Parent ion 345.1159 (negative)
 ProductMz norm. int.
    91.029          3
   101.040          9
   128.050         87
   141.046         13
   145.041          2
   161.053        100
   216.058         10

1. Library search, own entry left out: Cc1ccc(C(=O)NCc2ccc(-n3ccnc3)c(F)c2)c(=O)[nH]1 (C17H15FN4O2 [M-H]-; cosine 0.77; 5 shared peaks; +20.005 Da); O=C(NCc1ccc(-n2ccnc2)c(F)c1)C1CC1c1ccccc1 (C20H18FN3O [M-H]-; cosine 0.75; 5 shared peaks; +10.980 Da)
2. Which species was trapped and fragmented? [M-H]-
3. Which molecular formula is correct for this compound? C20H15FN4O
4. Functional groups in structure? amide, benzene ring, pyridine, imidazole, aryl fluoride
5. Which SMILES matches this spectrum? O=C(NCc1ccc(-n2ccnc2)c(F)c1)c1cncc2ccccc12
6. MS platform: Bruker timsTOF Pro 2
7. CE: 40 eV
8. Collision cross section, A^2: 187.6
